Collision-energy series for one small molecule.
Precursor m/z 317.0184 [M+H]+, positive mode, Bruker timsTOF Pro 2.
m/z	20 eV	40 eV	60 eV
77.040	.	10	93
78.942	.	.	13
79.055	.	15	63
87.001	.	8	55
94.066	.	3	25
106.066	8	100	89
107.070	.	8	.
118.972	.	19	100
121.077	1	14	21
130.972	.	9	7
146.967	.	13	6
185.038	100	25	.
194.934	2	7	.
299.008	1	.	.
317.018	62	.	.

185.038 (C7H9N2O2S+) is most intense at low collision energy but is overtaken by 118.972 (C4H4ClS+) at high collision energy.
Formula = C12H13ClN2O2S2
Smiles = Cc1cccc(CNS(=O)(=O)c2cc(C)c(Cl)s2)n1
